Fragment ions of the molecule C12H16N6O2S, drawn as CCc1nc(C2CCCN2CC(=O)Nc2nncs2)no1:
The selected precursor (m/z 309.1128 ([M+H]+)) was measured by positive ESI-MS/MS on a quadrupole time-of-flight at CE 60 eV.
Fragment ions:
large [over 30%]: [82.065 [C5H8N+] 110.061 [C6H8NO+] 114.013 [C3H4N3S+] 127.992 [C3H2N3OS+]]
medium [5 to 30%]: [70.065 [C4H8N+] 80.050 [C5H6N+] 84.986 [C2HN2S+] 95.061 [C5H7N2+] 124.087 [C6H10N3+]]
small [up to 5%]: [78.034 [C5H4N+] 84.081 [C5H10N+] 107.060 [C6H7N2+] 180.114 [C9H14N3O+]]
CCS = 171.8
